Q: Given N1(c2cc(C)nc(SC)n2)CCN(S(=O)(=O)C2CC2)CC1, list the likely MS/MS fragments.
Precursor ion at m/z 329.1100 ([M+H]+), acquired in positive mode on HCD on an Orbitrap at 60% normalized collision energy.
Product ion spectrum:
| m/z | rel. int. | ion |
|---|---|---|
| 68.0494 | 4 | C4H6N+ |
| 139.0325 | 4 | C6H7N2S+ |
| 142.0434 | 5 |  |
| 154.0432 | 62 | C6H8N3S+ |
| 156.0589 | 45 | C6H10N3S+ |
| 166.0434 | 7 | C7H8N3S+ |
| 168.0590 | 58 | C7H10N3S+ |
| 169.0669 | 33 | C7H11N3S+ |
| 177.1137 | 4 | C9H13N4+ |
| 180.0591 | 32 | C8H10N3S+ |
| 182.0747 | 100 | C8H12N3S+ |
| 194.0747 | 3 | C9H12N3S+ |
| 196.0904 | 17 | C9H14N3S+ |
| 209.0857 | 91 | C9H13N4S+ |
| 223.1014 | 25 | C10H15N4S+ |
| 329.1101 | 7 | C13H21N4O2S2+ |
